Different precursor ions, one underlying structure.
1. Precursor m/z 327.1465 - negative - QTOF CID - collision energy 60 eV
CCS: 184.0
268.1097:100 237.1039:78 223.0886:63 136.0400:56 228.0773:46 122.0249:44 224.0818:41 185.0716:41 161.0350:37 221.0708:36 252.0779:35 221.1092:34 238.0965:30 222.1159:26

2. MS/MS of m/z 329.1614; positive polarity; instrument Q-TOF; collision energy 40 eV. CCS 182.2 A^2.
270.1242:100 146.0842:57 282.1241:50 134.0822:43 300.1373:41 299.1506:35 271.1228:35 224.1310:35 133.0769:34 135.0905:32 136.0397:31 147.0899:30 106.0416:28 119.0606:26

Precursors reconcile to 328.1538 from 327.1465 as [M-H]-; 328.1541 from 329.1614 as [M+H]+.
Formula: C17H20N4O3
Fragments: from the [M+H]+ precursor, 300.1373 C16H18N3O3+, 299.1506 C16H19N4O2+, 282.1241 C16H16N3O2+, 270.1242 C15H16N3O2+, 146.0842 C9H10N2+
Smiles: O=[N+]([O-])c1ccc(CN2CCc3nc[nH]c3C23CCOCC3)cc1
